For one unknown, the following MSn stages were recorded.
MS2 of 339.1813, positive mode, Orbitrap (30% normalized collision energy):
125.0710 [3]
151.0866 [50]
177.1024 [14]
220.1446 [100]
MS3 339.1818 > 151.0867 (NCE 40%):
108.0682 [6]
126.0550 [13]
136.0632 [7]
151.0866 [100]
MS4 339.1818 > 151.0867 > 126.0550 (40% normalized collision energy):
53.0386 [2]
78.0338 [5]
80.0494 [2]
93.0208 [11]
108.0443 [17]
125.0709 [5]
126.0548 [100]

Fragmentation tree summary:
C19H23N4O2+ -(C11H12N2O)-> C8H11N2O+
Adduct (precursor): [M+H]+. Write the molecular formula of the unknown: C19H22N4O2. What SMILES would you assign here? COc1ccnc(N2CCN(C(C)c3nc4ccccc4o3)CC2)c1.
